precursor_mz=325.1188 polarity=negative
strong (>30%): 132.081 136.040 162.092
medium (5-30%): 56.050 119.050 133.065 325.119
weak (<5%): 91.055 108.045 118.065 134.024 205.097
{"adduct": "[M-H]-", "formula": "C18H18N2O4", "precursor_ion": "C18H17N2O4-", "fragments": "162.092 C10H12NO-; 136.040 C7H6NO2-; 133.065 C9H9O-; 132.081 C9H10N-; 119.050 C8H7O-", "smiles": "O=C(Nc1ccc2c(c1)OCO2)N1CCOC(c2ccccc2)C1", "instrument": "Orbitrap ID-X", "collision_energy": "30% (normalized)"}
